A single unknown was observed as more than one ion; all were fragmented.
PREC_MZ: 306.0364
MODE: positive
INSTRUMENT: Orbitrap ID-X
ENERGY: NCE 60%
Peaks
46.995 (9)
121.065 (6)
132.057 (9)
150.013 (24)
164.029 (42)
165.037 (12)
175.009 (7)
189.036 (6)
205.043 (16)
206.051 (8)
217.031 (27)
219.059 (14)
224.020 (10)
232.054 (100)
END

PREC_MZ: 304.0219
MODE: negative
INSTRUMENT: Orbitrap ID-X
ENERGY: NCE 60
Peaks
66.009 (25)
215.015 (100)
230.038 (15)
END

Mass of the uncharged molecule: 305.0291 from 306.0364 as [M+H]+; 305.0292 from 304.0219 as [M-H]-.
{"formula": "C13H11N3O2S2", "fragments": "from the [M+H]+ precursor, 232.054 C11H10N3OS+; 219.059 C11H11N2OS+; 206.051 C10H10N2OS+; 205.043 C10H9N2OS+; 46.995 CH3S+", "smiles": "COc1ccc(-c2csc(N3C(=O)CNC3=S)n2)cc1"}
